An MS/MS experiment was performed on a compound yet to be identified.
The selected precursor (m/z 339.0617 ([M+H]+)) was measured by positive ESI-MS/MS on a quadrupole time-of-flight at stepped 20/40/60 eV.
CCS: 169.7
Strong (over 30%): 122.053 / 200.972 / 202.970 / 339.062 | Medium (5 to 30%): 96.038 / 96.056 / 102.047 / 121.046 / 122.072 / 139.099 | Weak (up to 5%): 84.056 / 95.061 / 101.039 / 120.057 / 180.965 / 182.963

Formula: C14H16BrFN4
Smiles: CC(NC1CCc2ncnn2C1)c1ccc(Br)cc1F
Name: N-[1-(4-bromo-2-fluorophenyl)ethyl]-5H,6H,7H,8H-[1,2,4]triazolo[1,5-a]pyridin-6-amine
